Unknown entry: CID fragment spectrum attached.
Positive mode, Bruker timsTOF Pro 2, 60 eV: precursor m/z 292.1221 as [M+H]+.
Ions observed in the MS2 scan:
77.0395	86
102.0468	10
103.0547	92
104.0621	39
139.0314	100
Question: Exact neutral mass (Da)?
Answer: 291.1138
Question: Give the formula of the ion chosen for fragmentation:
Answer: C15H19ClN3O+
Question: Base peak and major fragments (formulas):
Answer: 139.0314 C8H8Cl+; 104.0621 C8H8+; 103.0547 C8H7+; 102.0468 C8H6+; 77.0395 C6H5+
Question: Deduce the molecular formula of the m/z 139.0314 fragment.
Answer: C8H8Cl+
Question: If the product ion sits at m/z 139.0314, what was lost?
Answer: C7H11N3O
Question: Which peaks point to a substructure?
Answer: 77.0395 = phenyl
Question: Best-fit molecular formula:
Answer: C15H18ClN3O
Question: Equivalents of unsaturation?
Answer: 8
Question: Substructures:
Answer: secondary amine, benzene ring, aryl chloride
Question: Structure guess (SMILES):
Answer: Cc1nc(C2(NCc3ccc(C)c(Cl)c3)CCC2)no1
